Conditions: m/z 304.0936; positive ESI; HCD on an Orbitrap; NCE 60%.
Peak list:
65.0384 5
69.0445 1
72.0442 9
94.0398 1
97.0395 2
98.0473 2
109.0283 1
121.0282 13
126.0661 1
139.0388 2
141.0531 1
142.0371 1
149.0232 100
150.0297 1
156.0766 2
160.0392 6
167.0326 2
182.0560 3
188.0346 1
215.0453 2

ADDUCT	[M+H]+
PRECURSOR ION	C14H14N3O5+
FORMULA	C14H13N3O5
RDBE	10
SMILES	COc1ncc(NC(=O)c2ccc3c(c2)OCO3)c(OC)n1
